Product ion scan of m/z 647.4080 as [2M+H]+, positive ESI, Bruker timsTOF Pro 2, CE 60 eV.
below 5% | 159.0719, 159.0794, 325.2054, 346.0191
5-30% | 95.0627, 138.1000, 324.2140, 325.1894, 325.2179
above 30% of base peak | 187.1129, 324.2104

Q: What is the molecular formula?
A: C20H25N3O
Q: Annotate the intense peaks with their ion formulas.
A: 187.1129 C13H15O+
Q: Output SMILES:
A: c1cn2c(n1)CCC(NC1CCCOc3cc4c(cc31)CCC4)C2
